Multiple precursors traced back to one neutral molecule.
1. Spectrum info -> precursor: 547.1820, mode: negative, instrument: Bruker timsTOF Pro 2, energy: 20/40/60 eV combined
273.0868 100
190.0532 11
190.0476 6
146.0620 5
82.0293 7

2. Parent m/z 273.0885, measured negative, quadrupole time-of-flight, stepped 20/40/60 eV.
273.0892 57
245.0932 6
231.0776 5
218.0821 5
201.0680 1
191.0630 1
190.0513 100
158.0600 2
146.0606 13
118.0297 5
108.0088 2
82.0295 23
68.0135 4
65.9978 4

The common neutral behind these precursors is 274.0946 from 547.1820 as [2M-H]-; 274.0958 from 273.0885 as [M-H]-.
formula: C14H14N2O4
fragments: from the [2M-H]- precursor, 273.0868 C14H13N2O4-, 146.0620 C9H8NO-, 82.0293 C4H4NO-
smiles: O=C(O)CCc1ccc(NC(=O)Cc2ccon2)cc1
